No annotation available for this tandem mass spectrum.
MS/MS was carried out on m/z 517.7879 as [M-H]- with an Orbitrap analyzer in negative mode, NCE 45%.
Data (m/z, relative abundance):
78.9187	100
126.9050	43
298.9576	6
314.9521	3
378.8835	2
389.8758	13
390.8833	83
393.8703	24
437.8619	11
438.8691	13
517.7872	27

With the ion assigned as [M-H]-, the free molecule has mass 517.7879 + 1.0073 = 518.7952.
Allowing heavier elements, C15H8Br2INO2 fits at -2.8 ppm (RDBE 11).
Sub-formulas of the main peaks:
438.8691 C15H7BrINO2-, loss of a bromine radical (Br)
437.8619 C15H6BrINO2-, loss of hydrogen bromide (BrH)
393.8703 C14H6BrIN-, loss of CHBrO2
390.8833 C15H7Br2NO2-, loss of an iodine radical (I)
389.8758 C15H6Br2NO2-, loss of hydrogen iodide (HI)
126.9050 I-, loss of C15H7Br2NO2; iodide
78.9187 Br-, loss of C15H7BrINO2; bromide
Putative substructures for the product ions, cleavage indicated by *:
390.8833 *c1ccc2c(c1)C(=Cc1cc(Br)c(O)c(Br)c1)C(=O)N2
389.8758 *c1ccc2c(c1)C(=Cc1cc(Br)c(O)c(Br)c1)C(=O)N2
Formula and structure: C15H8Br2INO2; O=C1Nc2ccc(I)cc2C1=Cc1cc(Br)c(O)c(Br)c1
Q: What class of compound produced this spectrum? Indoles and derivatives / Indolines
